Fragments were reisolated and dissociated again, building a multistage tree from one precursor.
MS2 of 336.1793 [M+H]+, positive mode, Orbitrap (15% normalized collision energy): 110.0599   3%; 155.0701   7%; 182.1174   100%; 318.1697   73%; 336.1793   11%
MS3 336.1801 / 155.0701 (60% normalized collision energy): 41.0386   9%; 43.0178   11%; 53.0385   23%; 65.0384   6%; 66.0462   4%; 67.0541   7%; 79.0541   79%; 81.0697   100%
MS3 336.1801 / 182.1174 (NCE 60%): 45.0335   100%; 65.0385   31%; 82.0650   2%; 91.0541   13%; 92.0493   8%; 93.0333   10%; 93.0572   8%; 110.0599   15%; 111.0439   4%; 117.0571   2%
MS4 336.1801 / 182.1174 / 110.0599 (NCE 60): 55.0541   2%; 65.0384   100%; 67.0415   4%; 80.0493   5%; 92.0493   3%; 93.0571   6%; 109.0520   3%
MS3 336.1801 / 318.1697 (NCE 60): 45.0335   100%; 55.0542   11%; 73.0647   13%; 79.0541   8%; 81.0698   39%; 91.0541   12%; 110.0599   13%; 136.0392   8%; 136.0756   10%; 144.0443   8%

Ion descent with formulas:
C18H26NO5+, minus C10H15NO2 gives C8H11O3+
C18H26NO5+, minus C8H10O3 gives C10H16NO2+, minus C4H8O gives C6H8NO+
C18H26NO5+, minus H2O gives C18H24NO4+
1. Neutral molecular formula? C18H25NO5
2. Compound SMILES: c1ccc(NC(=O)C2CCCCC2C(=O)O)cc1OCCOCC
3. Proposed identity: 2-{[3-(2-ethoxyethoxy)anilino]carbonyl}cyclohexanecarboxylic acid
